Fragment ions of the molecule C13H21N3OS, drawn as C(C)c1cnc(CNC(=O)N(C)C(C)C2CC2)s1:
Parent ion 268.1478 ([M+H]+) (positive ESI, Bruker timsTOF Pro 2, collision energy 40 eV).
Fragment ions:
mz           Int.         label
65.0390      3            C5H5+
69.0697      7            C5H9+
99.0268      32
126.0377     100          C6H8NS+
Collision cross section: 165.0
